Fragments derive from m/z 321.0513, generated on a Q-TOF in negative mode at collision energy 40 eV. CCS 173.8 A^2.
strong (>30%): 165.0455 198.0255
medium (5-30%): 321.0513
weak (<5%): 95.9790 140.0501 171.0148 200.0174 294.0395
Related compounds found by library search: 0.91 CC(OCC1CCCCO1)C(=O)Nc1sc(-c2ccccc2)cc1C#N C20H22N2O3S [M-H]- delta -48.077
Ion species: [M-H]-
Write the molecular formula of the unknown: C18H11FN2OS
Write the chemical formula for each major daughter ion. 198.0255 C11H6N2S-
Identify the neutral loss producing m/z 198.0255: C7H4FO
Moieties: amide, nitrile, benzene ring, thiophene, aryl fluoride
Proper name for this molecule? N-(3-cyano-5-phenylthiophen-2-yl)-4-fluorobenzamide
Candidate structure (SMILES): N#Cc1cc(-c2ccccc2)sc1NC(=O)c1ccc(F)cc1
